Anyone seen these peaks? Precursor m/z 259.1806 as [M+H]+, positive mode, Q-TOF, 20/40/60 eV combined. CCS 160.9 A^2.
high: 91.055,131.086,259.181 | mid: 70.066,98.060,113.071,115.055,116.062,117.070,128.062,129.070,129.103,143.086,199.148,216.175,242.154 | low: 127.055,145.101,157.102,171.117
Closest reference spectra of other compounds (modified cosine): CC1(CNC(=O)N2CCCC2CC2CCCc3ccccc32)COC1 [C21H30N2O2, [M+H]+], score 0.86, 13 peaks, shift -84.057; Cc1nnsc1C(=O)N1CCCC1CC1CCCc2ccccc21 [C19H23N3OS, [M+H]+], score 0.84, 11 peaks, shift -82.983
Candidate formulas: C16H22N2O (+0.4 ppm), C9H19FN8 (+6.4 ppm), C15H27ClO (-6.7 ppm); 7 CHNOPSFCl formulas within 10 ppm
Q: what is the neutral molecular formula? C16H22N2O
Any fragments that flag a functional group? 91.055 = benzyl/tropylium, 70.066 = pyrrolinium (proline/pyrrolidine immonium)
Give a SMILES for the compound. NC(=O)N1CCCC1CC1CCCc2ccccc21
Which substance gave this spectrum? 2-[(1,2,3,4-tetrahydronaphthalen-1-yl)methyl]pyrrolidine-1-carboxamide
